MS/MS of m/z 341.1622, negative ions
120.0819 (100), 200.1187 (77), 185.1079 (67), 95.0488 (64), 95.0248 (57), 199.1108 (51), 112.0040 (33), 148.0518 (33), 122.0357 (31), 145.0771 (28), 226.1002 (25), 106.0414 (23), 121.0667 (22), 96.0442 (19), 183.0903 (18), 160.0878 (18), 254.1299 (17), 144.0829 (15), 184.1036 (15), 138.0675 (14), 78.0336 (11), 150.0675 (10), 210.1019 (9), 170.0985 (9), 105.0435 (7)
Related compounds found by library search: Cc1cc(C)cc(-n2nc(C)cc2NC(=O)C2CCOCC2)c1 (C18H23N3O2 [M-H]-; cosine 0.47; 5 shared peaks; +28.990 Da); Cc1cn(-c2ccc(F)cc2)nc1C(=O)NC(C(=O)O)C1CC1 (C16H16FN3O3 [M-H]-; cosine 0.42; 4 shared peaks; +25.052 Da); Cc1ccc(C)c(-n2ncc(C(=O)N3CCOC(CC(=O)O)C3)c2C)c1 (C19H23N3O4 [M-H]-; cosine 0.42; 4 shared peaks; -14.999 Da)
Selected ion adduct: [M-H]-
Candidate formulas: C18H22N4O3 (+0.8 ppm), C11H22N10OS (-1.2 ppm), C12H27ClN4O5 (+7.2 ppm), C13H28F2N4S2 (-8.4 ppm); 49 CHNOPSFCl formulas within 10 ppm
Formula: C18H22N4O3
Which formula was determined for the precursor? C18H21N4O3-
Which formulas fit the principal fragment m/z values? 148.0518 C7H6N3O-; 112.0040 C4H2NO3-; 95.0248 C4H3N2O-
Structural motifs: carboxylic acid, amide, secondary amine, benzene ring, pyrrolidine, pyrazole
Structure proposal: Cc1cc(C)cc(-n2nc(NC(=O)C3CCC(C(=O)O)N3)cc2C)c1
MS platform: Bruker timsTOF Pro 2
Energy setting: 60 eV
CCS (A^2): 197.7
